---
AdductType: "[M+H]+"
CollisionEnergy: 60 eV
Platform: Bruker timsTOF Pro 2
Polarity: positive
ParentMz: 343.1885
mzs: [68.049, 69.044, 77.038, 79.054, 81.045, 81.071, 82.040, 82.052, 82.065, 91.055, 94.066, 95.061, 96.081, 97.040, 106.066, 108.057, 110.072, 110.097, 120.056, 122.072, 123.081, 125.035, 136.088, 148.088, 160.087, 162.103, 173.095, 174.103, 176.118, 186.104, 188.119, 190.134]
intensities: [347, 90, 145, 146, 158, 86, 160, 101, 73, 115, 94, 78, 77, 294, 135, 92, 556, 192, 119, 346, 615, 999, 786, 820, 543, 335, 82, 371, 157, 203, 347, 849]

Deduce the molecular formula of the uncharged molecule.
C17H22N6O2
What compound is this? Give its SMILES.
c1[nH]c(=O)n(C)c1C(=O)N1CC(c2nc(C3CC3)n[nH]2)C(C2CC2)C1
